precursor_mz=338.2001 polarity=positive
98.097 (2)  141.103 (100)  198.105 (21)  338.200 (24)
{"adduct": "[M+H]+", "candidate_formulas": "C18H28ClN3O (+2.2 ppm), C11H22F3N9 (-6.5 ppm), C21H24FN3 (-7.7 ppm), C8H23F4N9O (-9.9 ppm); 25 CHNOPSFCl formulas within 10 ppm", "formula": "C18H28ClN3O", "smiles": "C1CC(CNC(=O)NCC(C)(C)Cc2cccc(Cl)c2)CCN1", "instrument": "Bruker timsTOF Pro 2", "collision_energy": "20 eV", "ccs": "181.4"}
